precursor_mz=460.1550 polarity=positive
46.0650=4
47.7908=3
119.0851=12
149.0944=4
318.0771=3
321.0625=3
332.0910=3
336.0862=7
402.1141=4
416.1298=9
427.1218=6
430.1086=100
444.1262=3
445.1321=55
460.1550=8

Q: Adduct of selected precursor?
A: [M+H]+
Q: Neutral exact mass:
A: 459.1482
Q: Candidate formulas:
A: C27H22FNO5 (-1.0 ppm), C17H32Cl2FN5S2 (+3.7 ppm), C23H18FN7O3 (+4.8 ppm); 127 CHNOPSFCl formulas within 5 ppm
Q: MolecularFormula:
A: C27H22FNO5
Q: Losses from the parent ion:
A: CH3 (a methyl radical) to 445.1321
Q: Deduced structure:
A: COc1ccc2c(Cc3ccccc3F)c3n(c(=O)c2c1OC)CCc1cc2c(cc1-3)OCO2
Q: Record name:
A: KRN5
Q: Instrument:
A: Orbitrap ID-X
Q: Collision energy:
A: NCE 45%
